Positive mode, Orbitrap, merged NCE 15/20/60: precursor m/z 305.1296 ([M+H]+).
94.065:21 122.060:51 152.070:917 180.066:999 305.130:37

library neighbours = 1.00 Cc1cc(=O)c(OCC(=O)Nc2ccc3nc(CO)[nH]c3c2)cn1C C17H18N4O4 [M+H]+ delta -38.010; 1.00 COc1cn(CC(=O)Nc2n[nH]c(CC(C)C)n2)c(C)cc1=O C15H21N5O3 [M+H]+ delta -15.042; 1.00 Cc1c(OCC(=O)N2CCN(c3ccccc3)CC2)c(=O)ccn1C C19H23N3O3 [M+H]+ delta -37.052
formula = C16H17FN2O3
smiles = Cc1c(OCC(=O)NCc2ccccc2F)c(=O)ccn1C
name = 2-((1,2-dimethyl-4-oxo-1,4-dihydropyridin-3-yl)oxy)-N-(2-fluorobenzyl)acetamide
